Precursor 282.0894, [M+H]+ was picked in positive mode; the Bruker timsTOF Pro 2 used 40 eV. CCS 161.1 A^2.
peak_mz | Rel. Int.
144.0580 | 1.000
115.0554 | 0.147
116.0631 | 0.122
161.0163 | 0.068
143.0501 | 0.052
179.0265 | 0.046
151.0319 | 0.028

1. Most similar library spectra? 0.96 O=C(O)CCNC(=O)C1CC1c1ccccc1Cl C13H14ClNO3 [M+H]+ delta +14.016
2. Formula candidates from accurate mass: C14H16ClNO3 (+0.9 ppm), C6H14F3N3O6 (-4.8 ppm), C12H12F5NO (-6.3 ppm), C13H13F2N3S (+8.2 ppm), C12H15ClF3NO (+9.6 ppm); 31 CHNOPSFCl formulas within 10 ppm
3. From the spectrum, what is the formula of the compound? C14H16ClNO3
4. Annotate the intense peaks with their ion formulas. 161.0163 C10H6Cl+; 116.0631 C9H8+; 115.0554 C9H7+
5. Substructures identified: carboxylic acid, amide, benzene ring, aryl chloride
6. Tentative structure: CC(CNC(=O)C1CC1c1ccccc1Cl)C(=O)O
